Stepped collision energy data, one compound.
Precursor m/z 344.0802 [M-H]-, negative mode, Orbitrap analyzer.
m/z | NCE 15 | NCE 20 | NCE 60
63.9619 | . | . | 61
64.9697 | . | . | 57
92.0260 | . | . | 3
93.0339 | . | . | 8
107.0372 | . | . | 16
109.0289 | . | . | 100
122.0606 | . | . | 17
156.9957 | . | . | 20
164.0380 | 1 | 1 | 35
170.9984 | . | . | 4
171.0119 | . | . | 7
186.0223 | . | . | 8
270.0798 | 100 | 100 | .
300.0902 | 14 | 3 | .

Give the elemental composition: C14H19NO7S. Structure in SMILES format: COc1cc(S(=O)(=O)NC2CCCOC2)cc(C(=O)O)c1OC.
